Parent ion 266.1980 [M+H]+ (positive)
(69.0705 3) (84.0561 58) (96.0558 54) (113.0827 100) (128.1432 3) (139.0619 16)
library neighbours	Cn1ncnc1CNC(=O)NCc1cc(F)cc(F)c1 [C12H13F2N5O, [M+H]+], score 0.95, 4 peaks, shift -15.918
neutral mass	265.1903
formula	C13H23N5O
precursor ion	C13H24N5O+
smiles	CC1CC(C)CC(NC(=O)NCc2ncnn2C)C1
instrument	Bruker timsTOF Pro 2
collision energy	stepped 20/40/60 eV
ccs	169.8
